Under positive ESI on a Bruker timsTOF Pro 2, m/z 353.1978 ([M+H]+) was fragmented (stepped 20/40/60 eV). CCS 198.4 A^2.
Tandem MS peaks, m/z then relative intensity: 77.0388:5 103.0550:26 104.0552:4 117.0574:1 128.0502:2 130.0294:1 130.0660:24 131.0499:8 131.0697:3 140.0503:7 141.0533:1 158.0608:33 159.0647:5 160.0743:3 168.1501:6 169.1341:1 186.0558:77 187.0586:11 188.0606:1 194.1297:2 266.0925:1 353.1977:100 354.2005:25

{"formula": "C20H24N4O2", "rdbe": "11", "smiles": "Cc1nc(-c2ccco2)ccc1C(=O)Nc1cc(CC(C)(C)C)nn1C"}
